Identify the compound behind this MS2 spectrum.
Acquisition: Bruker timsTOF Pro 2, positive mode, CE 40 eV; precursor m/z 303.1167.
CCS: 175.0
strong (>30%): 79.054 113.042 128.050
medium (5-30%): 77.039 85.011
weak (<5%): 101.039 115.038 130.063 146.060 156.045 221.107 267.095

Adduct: [M+H]+
Formula: C16H18N2O2S
Smiles: O=C(NCC1(O)CCSCC1)c1ccc2ccccc2n1
